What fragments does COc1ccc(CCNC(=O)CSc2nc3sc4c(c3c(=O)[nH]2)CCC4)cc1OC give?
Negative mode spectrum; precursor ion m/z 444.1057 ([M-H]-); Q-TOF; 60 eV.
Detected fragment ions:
111.0278	7
136.0228	13
138.0382	14
148.0223	10
164.0178	89
191.0281	21	C9H7N2OS-
204.0369	4
206.0400	100
207.0216	5
223.0015	9	C9H7N2OS2-
235.0011	13	C10H7N2OS2-
237.0166	20	C10H9N2OS2-
